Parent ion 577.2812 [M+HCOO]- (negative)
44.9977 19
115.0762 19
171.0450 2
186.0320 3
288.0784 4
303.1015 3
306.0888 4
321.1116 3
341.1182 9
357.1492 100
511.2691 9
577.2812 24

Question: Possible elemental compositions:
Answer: C30H41FO7 (-1.2 ppm), C21H43F2N4O7P (-1.4 ppm), C23H38F2N6O6 (+1.7 ppm); 123 CHNOPSFCl formulas within 5 ppm
Question: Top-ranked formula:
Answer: C30H41FO7
Question: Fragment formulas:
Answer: 511.2691 C30H39O7-, 115.0762 C6H11O2-, 44.9977 CHO2-
Question: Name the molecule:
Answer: Triamcinolone hexacetonide
Question: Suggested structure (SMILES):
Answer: O1C(C)(C)OC2CC3C4CCC5=CC(=O)C=CC5(C)C4(F)C(O)CC3(C)C12C(=O)COC(=O)CC(C)(C)C
Question: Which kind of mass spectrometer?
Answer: Orbitrap ID-X, MSn scans merged into one pseudo-MS2
Question: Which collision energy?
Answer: NCE 20/30/40/60 merged
